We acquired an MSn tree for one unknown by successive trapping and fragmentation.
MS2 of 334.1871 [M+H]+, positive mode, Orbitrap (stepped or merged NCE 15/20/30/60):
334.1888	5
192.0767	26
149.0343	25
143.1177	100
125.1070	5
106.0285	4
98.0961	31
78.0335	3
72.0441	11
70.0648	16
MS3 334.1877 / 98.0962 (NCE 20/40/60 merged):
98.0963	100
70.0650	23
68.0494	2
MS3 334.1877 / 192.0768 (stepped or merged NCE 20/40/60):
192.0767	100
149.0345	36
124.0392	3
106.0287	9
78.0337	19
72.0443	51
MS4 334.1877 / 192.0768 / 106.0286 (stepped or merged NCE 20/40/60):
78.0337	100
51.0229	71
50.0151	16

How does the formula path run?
C16H24N5O3+, minus C10H12N4O3 gives C6H12N+
C16H24N5O3+, minus C7H14N2O gives C9H10N3O2+, minus C3H6N2O gives C6H4NO+
Formula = C16H23N5O3
Smiles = CCN1CCCC(NC(=O)Nc2ccc(C(=O)N(C)C)cn2)C1=O
